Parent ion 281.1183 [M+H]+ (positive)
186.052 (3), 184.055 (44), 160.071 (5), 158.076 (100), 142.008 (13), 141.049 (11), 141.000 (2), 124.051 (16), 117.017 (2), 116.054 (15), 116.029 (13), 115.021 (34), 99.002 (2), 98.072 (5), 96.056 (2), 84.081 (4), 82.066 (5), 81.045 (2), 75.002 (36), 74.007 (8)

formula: C11H16N6OS
smiles: CC(C)Cc1nnc(NC(=O)Nc2cnn(C)c2)s1
name: 1-(1-methyl-1H-pyrazol-4-yl)-3-[5-(2-methylpropyl)-1,3,4-thiadiazol-2-yl]urea
instrument: Bruker timsTOF Pro 2
collision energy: 40 eV
ccs: 168.3
